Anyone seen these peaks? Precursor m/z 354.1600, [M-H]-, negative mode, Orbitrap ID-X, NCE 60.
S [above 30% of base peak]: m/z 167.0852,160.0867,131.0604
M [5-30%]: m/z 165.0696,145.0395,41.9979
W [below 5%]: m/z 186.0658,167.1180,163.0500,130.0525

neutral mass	355.1685
candidate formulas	C13H27F2N5S2 (-0.9 ppm), C10H26ClN9OS (+0.9 ppm), C23H21N3O (-3.3 ppm), C15H23ClFN7 (-4.1 ppm), C12H26FN5O4S (-4.7 ppm); 21 CHNOPSFCl formulas within 5 ppm
formula	C23H21N3O
groups	amide, benzene ring, imidazole
smiles	O=C(NCCc1nc2ccccc2[nH]1)C(c1ccccc1)c1ccccc1
